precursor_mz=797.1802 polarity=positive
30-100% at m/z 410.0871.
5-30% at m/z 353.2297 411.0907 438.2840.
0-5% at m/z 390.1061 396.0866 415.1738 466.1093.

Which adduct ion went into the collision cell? [2M+Na]+. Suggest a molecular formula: C17H17ClF3N3O2. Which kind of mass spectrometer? Bruker timsTOF Pro 2. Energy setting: 20 eV. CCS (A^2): 266.7.
